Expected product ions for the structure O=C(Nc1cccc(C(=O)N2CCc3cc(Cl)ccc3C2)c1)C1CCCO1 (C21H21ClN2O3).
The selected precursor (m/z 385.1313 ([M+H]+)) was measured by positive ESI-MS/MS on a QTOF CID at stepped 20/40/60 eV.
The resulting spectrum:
strong [>30%]: [385.1314; 287.0952; 218.0820]
medium [5-30%]: [194.0375; 190.0872; 120.0454]
